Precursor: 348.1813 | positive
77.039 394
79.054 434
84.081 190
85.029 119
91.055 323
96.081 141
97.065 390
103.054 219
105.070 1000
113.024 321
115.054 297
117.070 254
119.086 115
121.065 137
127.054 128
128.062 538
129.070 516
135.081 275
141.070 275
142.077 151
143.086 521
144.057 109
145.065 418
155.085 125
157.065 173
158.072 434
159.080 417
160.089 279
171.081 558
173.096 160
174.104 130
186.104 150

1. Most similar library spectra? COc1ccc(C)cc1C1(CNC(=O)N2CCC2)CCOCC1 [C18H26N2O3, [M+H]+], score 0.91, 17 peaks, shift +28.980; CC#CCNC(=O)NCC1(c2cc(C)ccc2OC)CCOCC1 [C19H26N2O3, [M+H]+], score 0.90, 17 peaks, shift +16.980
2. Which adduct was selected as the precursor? [M+H]+
3. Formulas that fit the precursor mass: C12H22F5N5O (-1.2 ppm), C19H25NO5 (+2.2 ppm), C17H27F2NO2S (+2.8 ppm), C12H28ClF2N5S (+5.2 ppm); 40 CHNOPSFCl formulas within 10 ppm
4. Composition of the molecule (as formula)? C19H25NO5
5. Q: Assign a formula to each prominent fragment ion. 171.081 C12H11O+; 128.062 C10H8+; 105.070 C8H9+
6. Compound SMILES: COc1ccc(C)cc1C1(CNC(=O)C2CC2C(=O)O)CCOCC1
7. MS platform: Bruker timsTOF Pro 2
8. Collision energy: 60 eV
9. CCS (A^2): 183.1
